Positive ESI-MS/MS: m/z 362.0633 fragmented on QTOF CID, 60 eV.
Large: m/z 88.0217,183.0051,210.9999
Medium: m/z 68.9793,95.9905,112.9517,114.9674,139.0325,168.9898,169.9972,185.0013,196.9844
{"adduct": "[M+H]+", "precursor_ion": "C16H16N3O3S2+", "formula": "C16H15N3O3S2", "rdbe": "11", "smiles": "CN(C)c1nc2sc(C(=O)Nc3ccc4c(c3)OCCO4)cc2s1", "name": "N-(2,3-dihydro-1,4-benzodioxin-6-yl)-2-(dimethylamino)thieno[2,3-d][1,3]thiazole-5-carboxamide"}
